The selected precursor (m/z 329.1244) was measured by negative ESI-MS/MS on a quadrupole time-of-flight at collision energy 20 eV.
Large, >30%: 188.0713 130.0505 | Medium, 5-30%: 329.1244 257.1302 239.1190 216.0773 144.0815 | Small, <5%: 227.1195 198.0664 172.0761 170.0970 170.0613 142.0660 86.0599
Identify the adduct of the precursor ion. [M-H]-
What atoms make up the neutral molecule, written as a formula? C16H18N4O4
Precursor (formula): C16H17N4O4-
Label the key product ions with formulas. 130.0505 C5H8NO3-; 86.0599 C4H8NO-
Please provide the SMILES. Cc1c(CC(=O)N2CCOCC2C(=O)O)nnn1-c1ccccc1
Putative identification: 4-[2-(5-methyl-1-phenyl-1H-1,2,3-triazol-4-yl)acetyl]morpholine-3-carboxylic acid
